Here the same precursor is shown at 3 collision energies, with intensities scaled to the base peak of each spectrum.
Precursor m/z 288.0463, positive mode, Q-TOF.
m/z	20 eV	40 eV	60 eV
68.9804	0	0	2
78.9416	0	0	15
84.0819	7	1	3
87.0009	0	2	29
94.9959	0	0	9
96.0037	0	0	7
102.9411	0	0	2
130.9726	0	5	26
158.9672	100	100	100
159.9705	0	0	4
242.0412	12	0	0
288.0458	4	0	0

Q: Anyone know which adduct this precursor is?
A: [M+H]+
Q: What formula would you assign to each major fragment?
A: 242.0412 C11H13ClNOS+; 158.9672 C6H4ClOS+; 130.9726 C5H4ClS+
Q: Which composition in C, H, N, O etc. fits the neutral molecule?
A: C12H14ClNO3S
Q: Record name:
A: 1-(3-chloro-4-methylthiophene-2-carbonyl)piperidine-2-carboxylic acid
Q: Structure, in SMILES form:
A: Cc1csc(C(=O)N2CCCCC2C(=O)O)c1Cl
